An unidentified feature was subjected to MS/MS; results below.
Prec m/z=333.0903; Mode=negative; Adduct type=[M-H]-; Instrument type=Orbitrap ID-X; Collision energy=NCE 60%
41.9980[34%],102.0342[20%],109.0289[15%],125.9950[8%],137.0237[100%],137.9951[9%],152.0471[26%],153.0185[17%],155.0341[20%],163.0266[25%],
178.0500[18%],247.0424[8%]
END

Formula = C16H18N2O4S
Smiles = COc1cc(C(=O)NN=Cc2ccsc2C)cc(OC)c1OC
